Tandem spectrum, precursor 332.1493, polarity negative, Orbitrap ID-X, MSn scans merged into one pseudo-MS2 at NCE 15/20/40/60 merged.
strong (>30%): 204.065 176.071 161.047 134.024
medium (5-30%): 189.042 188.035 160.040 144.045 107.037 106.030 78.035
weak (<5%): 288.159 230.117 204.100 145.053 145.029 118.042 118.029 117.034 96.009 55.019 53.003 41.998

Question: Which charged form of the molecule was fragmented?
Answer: [M-H]-
Question: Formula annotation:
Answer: C18H23NO5
Question: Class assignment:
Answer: Benzenoids > Benzene and substituted derivatives > Anilides
Question: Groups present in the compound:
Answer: lactone; amide; methoxy; benzene ring
Question: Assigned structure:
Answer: c1cc(NC(=O)C2CC(=O)OC23CCOC(C)(C)C3)ccc1OC
Question: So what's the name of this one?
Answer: N-(4-methoxyphenyl)-7,7-dimethyl-2-oxo-1,8-dioxaspiro[4.5]decane-4-carboxamide
